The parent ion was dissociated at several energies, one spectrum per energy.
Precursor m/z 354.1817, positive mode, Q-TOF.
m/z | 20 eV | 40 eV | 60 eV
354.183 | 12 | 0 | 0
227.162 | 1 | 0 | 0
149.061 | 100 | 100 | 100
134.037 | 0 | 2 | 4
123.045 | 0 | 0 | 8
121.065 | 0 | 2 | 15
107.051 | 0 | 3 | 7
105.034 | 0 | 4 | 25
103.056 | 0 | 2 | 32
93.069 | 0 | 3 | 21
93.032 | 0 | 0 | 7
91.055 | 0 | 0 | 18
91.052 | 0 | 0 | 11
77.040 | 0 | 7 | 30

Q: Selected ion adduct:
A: [M+H]+
Q: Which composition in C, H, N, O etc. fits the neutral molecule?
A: C20H23N3O3
Q: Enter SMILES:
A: C1(c2cccnc2)C(CNCc2cccc3c2OCCO3)CC(=O)N1C
Q: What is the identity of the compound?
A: (4S,5R)-4-({[(2,3-dihydro-1,4-benzodioxin-5-yl)methyl]amino}methyl)-1-methyl-5-(pyridin-3-yl)pyrrolidin-2-one
